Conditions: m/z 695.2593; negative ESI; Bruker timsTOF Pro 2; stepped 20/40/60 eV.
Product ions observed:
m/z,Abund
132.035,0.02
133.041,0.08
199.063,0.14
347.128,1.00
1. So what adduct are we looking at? [2M-H]-
2. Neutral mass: 348.1335
3. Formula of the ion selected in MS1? C36H31N12O4-
4. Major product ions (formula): 133.041 C7H5N2O-
5. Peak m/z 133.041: C7H5N2O-
6. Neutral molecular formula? C18H16N6O2
7. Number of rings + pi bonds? 14
8. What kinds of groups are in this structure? methoxy, benzene ring
9. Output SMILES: COc1cccc(-c2noc(NCc3cccc(-c4nnc[nH]4)c3)n2)c1
